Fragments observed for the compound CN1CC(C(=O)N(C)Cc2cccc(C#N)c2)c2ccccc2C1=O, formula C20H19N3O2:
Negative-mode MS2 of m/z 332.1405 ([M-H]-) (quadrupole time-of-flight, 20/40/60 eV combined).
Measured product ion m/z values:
**+++ [>30%]** 188.0721 [C11H10NO2-]
**++ [5-30%]** 102.0345 [C7H4N-] 116.0514 [C8H6N-] 174.0579 [C10H8NO2-]
**+ [<5%]** 155.0610 [C10H7N2-] 332.1420 [C20H18N3O2-]
